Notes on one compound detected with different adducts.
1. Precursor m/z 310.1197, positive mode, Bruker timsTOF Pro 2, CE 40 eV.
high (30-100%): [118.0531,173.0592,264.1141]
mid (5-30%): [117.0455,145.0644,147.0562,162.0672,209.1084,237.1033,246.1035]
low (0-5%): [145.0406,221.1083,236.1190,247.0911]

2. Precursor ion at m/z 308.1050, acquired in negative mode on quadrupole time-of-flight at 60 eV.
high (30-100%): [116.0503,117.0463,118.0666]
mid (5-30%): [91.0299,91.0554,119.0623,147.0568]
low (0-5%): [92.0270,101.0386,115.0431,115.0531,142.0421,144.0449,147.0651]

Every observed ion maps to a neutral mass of 309.1124 from 310.1197 as [M+H]+; 309.1123 from 308.1050 as [M-H]-.
1. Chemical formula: C17H15N3O3
2. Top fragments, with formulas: from the [M+H]+ precursor, 264.1141 C16H14N3O+; 162.0672 C8H8N3O+; 147.0562 C8H7N2O+; 118.0531 C7H6N2+; 117.0455 C7H5N2+
3. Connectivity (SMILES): O=C(NC(Cc1ccccc1)C(=O)O)c1ccc2nccn2c1
